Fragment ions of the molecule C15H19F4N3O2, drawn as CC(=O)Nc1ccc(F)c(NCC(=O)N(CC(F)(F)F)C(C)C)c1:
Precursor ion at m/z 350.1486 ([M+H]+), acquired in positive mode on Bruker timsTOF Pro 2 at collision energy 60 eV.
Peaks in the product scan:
msms = {
    92.0497: (18, "C6H6N+"),
    111.0483: (87, "C6H6FN+"),
    119.0611: 26,
    122.0404: (4, "C7H5FN+"),
    138.0595: 6,
    139.0673: 100,
    140.0515: 4,
    181.0782: 26
}
Collision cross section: 174.7
